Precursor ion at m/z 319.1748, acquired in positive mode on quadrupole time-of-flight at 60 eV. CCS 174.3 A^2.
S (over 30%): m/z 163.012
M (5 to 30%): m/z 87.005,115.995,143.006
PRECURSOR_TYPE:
[M+H]+
Predicted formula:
C14H21F3N4O
Key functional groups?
amide, secondary amine, piperazine, pyrazole, trifluoromethyl
Translate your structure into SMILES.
CC(C)n1ncc(C(=O)N2CC(C)NC(C)C2)c1C(F)(F)F
